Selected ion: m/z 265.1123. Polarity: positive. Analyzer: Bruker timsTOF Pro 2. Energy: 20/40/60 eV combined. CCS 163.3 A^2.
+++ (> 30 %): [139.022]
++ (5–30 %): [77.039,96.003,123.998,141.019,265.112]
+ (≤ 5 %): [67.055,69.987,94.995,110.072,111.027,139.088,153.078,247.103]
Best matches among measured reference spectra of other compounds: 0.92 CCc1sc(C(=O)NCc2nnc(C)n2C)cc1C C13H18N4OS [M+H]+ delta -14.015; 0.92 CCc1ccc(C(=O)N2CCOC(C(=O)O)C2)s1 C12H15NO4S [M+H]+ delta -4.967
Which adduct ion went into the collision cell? [M+H]+
Which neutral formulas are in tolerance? C13H22Cl2O (+1.0 ppm), C12H16N4OS (+2.0 ppm), C10H18FN2O3P (+4.2 ppm), C11H21ClN2OS (-4.9 ppm), C14H17ClN2O (+7.9 ppm); 19 CHNOPSFCl formulas within 10 ppm
Neutral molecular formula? C12H16N4OS
Tentative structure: CCc1ccc(C(=O)NCc2nncn2CC)s1
